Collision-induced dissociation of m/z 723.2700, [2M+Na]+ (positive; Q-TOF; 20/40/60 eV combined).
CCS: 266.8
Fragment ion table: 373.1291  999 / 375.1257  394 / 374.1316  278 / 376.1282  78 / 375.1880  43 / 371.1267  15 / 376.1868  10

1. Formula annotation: C18H23ClN2O3
2. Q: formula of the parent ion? C36H46Cl2N4NaO6+
